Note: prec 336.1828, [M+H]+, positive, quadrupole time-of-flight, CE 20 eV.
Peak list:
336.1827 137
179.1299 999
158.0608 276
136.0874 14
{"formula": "C19H21N5O", "smiles": "Cc1[nH]c2ccccc2c1C(=O)N1CCCN(c2cccnn2)CC1"}
